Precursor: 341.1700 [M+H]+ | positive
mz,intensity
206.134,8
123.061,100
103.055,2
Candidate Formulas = C15H19F3N6 (+1.2 ppm), C17H25FN2O2S (+1.9 ppm), C15H33O2PS2 (-9.5 ppm); 47 CHNOPSFCl formulas within 10 ppm
Formula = C17H25FN2O2S
Smiles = Cc1cc(CN2CCC(N3CCS(=O)(=O)CC3)CC2)ccc1F
Instrument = Bruker timsTOF Pro 2
Collision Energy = 40 eV
Ccs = 175.3
